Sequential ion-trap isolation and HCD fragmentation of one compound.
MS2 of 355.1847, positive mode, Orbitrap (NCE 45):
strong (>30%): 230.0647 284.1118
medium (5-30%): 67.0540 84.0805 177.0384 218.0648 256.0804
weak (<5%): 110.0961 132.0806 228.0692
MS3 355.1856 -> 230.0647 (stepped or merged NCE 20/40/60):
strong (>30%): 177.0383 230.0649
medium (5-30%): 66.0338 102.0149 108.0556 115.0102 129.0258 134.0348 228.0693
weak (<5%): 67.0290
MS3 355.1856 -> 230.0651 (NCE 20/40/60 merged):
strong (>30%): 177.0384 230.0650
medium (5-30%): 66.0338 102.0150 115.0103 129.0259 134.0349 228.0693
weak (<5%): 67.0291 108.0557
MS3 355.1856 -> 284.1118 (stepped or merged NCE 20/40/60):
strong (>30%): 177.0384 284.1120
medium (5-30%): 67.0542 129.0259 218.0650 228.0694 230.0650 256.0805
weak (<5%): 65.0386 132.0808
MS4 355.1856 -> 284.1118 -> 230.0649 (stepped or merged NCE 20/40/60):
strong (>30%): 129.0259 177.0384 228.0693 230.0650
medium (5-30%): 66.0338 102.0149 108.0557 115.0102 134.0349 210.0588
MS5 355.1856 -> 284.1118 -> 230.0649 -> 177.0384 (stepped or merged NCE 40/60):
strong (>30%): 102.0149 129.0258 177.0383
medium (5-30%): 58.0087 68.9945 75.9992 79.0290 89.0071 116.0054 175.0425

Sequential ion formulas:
C16H22F3N6+ -(C8H15N)-> C8H7F3N5+
C16H22F3N6+ -(C8H15N)-> C8H7F3N5+
C16H22F3N6+ -(C4H9N)-> C12H13F3N5+ -(C4H6)-> C8H7F3N5+ -(C3H3N)-> C5H4F3N4+
- Selected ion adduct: [M+H]+
- Formula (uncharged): C16H21F3N6
- Any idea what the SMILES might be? Cc1cc(N2CCCC(N3CCCC3)C2)n2nc(C(F)(F)F)nc2n1
